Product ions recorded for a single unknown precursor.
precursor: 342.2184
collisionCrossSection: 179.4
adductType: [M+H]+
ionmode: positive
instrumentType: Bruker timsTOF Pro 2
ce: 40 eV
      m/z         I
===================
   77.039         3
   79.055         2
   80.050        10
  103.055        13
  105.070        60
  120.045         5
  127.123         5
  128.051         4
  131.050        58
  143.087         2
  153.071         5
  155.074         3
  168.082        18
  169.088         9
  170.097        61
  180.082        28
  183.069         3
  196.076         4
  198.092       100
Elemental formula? C20H27N3O2
Annotation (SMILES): CC(O)CN1CCN(C(=O)c2cccn2CCc2ccccc2)CC1
Exam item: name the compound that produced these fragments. 1-{4-[1-(2-phenylethyl)-1H-pyrrole-2-carbonyl]piperazin-1-yl}propan-2-ol
